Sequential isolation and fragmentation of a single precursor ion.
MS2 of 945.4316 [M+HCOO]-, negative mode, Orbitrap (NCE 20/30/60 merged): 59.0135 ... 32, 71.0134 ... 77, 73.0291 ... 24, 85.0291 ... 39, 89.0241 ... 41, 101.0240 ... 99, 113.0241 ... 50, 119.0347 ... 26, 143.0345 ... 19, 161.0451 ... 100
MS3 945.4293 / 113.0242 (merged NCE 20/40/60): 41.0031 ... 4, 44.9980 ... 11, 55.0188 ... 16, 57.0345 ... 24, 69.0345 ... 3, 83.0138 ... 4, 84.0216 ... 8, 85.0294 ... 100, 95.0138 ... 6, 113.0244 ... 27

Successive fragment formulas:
C45H69O21-, minus C40H64O18 gives C5H5O3-
{"formula": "C44H68O19", "np_class": "Terpenoids / Steroids / Cardenolides", "name": "challenge-055", "smiles": "COC1CC(OC2CCC3(C)C(CCC4C3CCC3(C)C(C5=CC(=O)OC5)C(OC(C)=O)CC43O)C2)OC(C)C1OC1OC(COC2OC(CO)C(O)C(O)C2O)C(O)C(O)C1O"}
